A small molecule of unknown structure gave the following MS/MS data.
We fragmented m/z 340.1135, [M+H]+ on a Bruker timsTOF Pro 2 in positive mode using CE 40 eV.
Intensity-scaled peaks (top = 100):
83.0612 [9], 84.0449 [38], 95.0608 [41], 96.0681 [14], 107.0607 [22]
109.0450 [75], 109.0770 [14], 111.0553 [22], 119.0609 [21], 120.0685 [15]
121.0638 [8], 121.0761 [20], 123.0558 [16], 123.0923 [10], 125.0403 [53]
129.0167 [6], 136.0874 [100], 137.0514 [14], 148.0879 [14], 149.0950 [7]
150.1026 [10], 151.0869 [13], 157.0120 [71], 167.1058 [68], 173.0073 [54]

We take [M+H]+, so the intact neutral weighs 340.1135 - 1.0073 = 339.1062 Da.
75 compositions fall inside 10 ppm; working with C15H18FN3O3S (+2.8 ppm; RDBE 8).
The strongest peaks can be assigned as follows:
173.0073 C7H6FO2S+, loss of C8H13N3O
157.0120 C7H6FOS+, loss of C8H13N3O2
136.0874 C7H10N3+, loss of C8H9FO3S
111.0553 C5H7N2O+, loss of C10H12FNO2S
109.0450 C7H6F+, loss of C8H13N3O3S; fluorobenzyl
95.0608 C5H7N2+, loss of C10H12FNO3S
84.0449 C4H6NO+, loss of C11H13FN2O2S
Formula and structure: C15H18FN3O3S; Cc1ccc(S(=O)(=O)NC2CCOC2c2cnn(C)c2)c(F)c1
